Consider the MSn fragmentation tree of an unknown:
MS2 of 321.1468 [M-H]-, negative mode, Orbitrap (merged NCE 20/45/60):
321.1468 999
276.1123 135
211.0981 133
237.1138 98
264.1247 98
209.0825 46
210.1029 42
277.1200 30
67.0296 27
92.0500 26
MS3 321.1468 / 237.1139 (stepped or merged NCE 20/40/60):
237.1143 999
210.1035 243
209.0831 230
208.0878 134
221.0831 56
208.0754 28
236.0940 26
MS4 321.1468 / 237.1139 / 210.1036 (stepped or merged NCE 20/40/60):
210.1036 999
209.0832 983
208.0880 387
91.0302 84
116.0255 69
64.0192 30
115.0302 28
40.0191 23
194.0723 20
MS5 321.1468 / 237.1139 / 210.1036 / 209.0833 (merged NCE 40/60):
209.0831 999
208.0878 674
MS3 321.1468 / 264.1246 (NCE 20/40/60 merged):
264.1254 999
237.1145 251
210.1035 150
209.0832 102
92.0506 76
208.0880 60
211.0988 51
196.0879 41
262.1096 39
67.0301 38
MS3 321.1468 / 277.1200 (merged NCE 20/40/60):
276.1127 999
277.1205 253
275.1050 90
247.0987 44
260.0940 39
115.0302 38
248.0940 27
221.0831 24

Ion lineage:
C17H17N6O-, minus C2H3NO gives C15H14N5-
C17H17N6O-, minus C2H4O gives C15H13N6-
- Write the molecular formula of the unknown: C17H18N6O
- Elucidated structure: OCCn1cc(Nc2nc(-c3cccnc3)nc3c2CCC3)cn1
